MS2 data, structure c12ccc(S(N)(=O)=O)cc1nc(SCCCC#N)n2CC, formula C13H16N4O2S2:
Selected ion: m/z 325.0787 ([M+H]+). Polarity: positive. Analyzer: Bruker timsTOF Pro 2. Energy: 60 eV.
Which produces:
149.018  670
150.025  999
151.024  146
165.012  138
178.056  119
228.998  180
230.005  221
256.021  110
CCS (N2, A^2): 175.7
